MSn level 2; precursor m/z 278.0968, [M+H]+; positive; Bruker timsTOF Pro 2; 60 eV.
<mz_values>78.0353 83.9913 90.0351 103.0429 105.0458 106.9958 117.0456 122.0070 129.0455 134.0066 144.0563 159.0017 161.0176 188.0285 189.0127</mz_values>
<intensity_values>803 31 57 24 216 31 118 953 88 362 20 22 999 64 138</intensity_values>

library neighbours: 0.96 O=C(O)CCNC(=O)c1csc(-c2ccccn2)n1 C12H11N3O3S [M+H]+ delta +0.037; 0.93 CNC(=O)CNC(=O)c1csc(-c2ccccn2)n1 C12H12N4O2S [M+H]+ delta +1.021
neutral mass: 277.0885
formula: C13H15N3O2S
fragments: 189.0127 C9H5N2OS+; 161.0176 C8H5N2S+; 78.0353 C5H4N+
name: N-[(2R)-1-hydroxybutan-2-yl]-2-(pyridin-2-yl)-1,3-thiazole-4-carboxamide
smiles: CCC(CO)NC(=O)c1csc(-c2ccccn2)n1
